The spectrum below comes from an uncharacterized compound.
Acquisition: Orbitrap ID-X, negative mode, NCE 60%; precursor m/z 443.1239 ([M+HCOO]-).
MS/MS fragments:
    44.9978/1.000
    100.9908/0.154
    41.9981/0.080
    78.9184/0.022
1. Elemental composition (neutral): C19H19ClN6O2
2. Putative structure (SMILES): Cn1ncc2c1CCN(C(=O)c1ccc(Cn3cc(Cl)cn3)cc1)C2C(N)=O
